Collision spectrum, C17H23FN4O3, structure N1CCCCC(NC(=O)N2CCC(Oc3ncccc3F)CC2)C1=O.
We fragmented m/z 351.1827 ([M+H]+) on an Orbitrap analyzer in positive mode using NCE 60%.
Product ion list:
strong (>30%): 55.0540 56.0492 84.0805 155.0815
medium (5-30%): 42.0337 67.0540 69.0696 82.0648 110.0600 111.0915 114.0348 127.0864
weak (<5%): 70.0648 100.0754
